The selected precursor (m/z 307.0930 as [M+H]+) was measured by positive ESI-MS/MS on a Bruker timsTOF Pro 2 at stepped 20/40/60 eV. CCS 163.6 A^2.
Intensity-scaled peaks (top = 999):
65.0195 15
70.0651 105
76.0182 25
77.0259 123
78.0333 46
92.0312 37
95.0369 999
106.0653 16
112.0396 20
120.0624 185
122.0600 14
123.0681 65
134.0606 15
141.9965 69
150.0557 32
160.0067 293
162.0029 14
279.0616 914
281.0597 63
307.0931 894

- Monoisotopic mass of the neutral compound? 306.0850
- MS2 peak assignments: 279.0616 C10H13F2N2O3S+; 160.0067 C5H6NO3S+; 95.0369 C5H5NO+
- The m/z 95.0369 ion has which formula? C5H5NO+
- What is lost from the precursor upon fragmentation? C2H4 (ethylene) to 279.0616
- Best-fit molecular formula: C12H16F2N2O3S
- From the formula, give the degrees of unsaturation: 5
- Structure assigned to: N-cyclopropyl-N-(2,2-difluoroethyl)-6-ethoxypyridine-3-sulfonamide
- Structure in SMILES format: CCOc1ccc(S(=O)(=O)N(CC(F)F)C2CC2)cn1
